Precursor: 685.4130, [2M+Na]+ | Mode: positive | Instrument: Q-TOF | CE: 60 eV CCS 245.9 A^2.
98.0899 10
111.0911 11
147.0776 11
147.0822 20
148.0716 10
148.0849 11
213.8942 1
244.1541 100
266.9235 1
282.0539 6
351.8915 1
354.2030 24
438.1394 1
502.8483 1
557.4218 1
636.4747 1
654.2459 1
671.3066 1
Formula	C16H25N7O
Smiles	CCc1nnc(CN2CCN(C)C(c3nc(C4CC4)no3)C2)n1C
